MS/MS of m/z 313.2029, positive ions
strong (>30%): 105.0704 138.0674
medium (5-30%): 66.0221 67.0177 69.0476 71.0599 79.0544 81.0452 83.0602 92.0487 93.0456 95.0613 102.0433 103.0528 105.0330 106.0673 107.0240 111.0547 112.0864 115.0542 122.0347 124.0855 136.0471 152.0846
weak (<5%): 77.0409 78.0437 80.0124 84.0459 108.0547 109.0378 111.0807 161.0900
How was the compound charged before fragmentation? [M+H]+. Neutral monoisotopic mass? 312.1950. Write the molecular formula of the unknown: C18H24N4O. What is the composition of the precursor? C18H25N4O+. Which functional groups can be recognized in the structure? secondary amine; pyridine; morpholine. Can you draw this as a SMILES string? Cc1cnccc1C(C)NCc1cccnc1N1CCOCC1. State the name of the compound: [1-(3-methylpyridin-4-yl)ethyl]({[2-(morpholin-4-yl)pyridin-3-yl]methyl})amine. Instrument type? Bruker timsTOF Pro 2. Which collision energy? 60 eV. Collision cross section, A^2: 173.4.
